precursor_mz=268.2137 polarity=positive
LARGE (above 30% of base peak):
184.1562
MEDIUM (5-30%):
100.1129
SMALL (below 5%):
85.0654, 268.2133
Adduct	[M+H]+
Candidate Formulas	C13H25N5O (+1.9 ppm), C10H26FN5O2 (-2.4 ppm)
Formula	C13H25N5O
Smiles	CC(C)CC(=O)N(CCc1nn[nH]n1)CC(C)(C)C
Instrument	Bruker timsTOF Pro 2
Collision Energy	20 eV
Ccs	164.9
